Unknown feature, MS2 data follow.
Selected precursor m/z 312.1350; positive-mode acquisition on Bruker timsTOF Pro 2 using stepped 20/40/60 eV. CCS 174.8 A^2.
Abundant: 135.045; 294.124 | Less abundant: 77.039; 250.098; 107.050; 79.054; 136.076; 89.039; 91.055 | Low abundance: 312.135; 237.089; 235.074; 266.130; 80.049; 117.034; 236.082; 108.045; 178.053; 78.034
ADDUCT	[M+H]+
FORMULA	C17H17N3O3
SMILES	CCc1nn(Cc2cccc(C(=O)O)c2)c(=O)c(C#N)c1CC
